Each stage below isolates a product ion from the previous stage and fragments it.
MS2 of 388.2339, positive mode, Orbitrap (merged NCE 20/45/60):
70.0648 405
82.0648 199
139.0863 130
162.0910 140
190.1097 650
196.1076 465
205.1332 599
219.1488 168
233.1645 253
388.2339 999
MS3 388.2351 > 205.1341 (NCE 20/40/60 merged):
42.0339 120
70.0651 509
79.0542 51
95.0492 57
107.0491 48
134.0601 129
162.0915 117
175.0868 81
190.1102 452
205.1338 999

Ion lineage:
C20H30N5O3+ -(C8H13N3O2)-> C12H17N2O+
- How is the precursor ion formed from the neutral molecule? [M+H]+
- What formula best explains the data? C20H29N5O3
- Structural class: Organoheterocyclic compounds > Diazinanes > Piperazines
- Compound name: urapidil
- Output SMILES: C(CCN1CCN(c2ccccc2OC)CC1)Nc1cc(=O)n(C)c(=O)n1C
